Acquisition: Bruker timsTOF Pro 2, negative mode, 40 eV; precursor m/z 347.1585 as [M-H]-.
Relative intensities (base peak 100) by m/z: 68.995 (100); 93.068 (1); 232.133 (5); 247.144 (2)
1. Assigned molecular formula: C16H23F3N2O3
2. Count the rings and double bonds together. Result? 5
3. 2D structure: CC1(C(=O)N2CCC(C3OCCC3NC(=O)C(F)(F)F)CC2)CC1
4. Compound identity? rac-2,2,2-trifluoro-N-[(2R,3S)-2-[1-(1-methylcyclopropanecarbonyl)piperidin-4-yl]oxolan-3-yl]acetamide
